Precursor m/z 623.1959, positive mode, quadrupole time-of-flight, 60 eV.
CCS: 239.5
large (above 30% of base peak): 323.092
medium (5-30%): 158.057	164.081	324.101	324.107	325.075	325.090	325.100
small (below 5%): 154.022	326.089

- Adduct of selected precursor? [2M+Na]+
- Identify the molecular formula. C17H17ClN2O
- Which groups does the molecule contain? amide, benzene ring, indole, piperidine, aryl chloride, alkyne
- In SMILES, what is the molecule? C#CC1CCN(C(=O)Cc2c[nH]c3cccc(Cl)c23)CC1
